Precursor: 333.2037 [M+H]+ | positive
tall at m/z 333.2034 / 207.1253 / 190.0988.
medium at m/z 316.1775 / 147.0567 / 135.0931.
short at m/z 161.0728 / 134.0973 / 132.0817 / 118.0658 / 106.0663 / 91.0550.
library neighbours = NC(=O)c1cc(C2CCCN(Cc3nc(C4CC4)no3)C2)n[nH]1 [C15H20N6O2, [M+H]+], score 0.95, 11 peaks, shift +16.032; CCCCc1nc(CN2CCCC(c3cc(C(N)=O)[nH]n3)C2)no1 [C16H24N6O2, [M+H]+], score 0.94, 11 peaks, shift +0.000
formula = C16H24N6O2
fragments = 207.1253 C10H15N4O+, 190.0988 C10H12N3O+, 147.0567 C8H7N2O+
rdbe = 8
smiles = CC(C)(C)c1nc(CN2CCCC(c3cc(C(N)=O)[nH]n3)C2)no1
instrument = Bruker timsTOF Pro 2
collision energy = 20/40/60 eV combined
ccs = 190.7
